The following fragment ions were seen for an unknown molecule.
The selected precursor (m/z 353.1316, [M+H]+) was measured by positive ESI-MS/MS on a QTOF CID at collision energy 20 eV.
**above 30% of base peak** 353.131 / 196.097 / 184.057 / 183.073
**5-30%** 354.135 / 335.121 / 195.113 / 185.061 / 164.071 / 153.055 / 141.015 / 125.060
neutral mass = 352.1235
precursor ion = C17H19F2N2O4+
fragments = 335.121 C17H17F2N2O3+; 195.113 C10H15N2O2+; 184.057 C9H8F2NO+; 183.073 C9H9F2N2+; 141.015 C7H3F2O+
neutral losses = H2O (water) to 335.121
formula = C17H18F2N2O4
rdbe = 9
groups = ester; amide; methoxy; benzene ring; aryl fluoride
smiles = c1(F)cccc(F)c1C(=O)NCCNC(=O)C12CC(C(=O)OC)(C1)C2
